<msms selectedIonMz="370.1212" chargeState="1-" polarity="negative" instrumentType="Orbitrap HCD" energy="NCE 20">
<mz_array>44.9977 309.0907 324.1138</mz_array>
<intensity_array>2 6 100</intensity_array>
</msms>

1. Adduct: [M+HCOO]-
2. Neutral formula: C18H16FN3O2
3. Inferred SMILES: COc1cc2c(cc1OC)-c1[nH]nc(Nc3cccc(F)c3)c1C2
